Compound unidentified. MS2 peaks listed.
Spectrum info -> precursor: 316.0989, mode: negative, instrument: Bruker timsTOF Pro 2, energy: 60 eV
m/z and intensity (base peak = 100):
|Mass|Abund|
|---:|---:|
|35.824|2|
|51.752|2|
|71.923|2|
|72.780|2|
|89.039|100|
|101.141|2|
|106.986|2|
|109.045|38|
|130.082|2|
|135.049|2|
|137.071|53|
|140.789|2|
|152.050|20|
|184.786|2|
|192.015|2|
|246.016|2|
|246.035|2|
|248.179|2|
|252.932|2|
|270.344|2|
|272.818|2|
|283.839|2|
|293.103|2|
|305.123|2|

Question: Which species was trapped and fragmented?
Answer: [M-H]-
Question: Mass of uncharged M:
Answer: 317.1063
Question: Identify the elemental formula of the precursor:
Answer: C17H15FNO4-
Question: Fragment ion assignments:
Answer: 109.045 C7H6F-; 89.039 C7H5-
Question: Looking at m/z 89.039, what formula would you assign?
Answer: C7H5-
Question: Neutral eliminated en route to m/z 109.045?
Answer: C10H9NO4
Question: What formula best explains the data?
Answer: C17H16FNO4
Question: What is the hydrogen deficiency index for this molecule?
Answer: 10
Question: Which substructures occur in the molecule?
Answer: carboxylic acid, amide, methoxy, benzene ring, aryl fluoride
Question: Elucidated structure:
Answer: COCc1cc(NC(=O)c2cc(F)ccc2C)cc(C(=O)O)c1
